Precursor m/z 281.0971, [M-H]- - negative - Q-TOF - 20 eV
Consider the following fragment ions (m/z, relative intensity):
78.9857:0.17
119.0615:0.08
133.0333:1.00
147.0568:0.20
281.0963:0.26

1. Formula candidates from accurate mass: C13H18N2O3S (+2.0 ppm), C8H19ClN6OS (+5.0 ppm), C12H21Cl2FN2 (-7.8 ppm), C13H21ClF2S (+8.2 ppm); 31 CHNOPSFCl formulas within 10 ppm
2. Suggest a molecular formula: C13H18N2O3S
3. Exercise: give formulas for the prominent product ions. 147.0568 C8H7N2O-; 133.0333 C5H9O2S-; 78.9857 CH3O2S-
4. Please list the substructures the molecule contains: amide; sulfone; pyridine
5. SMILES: Cc1cnccc1CNC(=O)C1(S(C)(=O)=O)CCC1
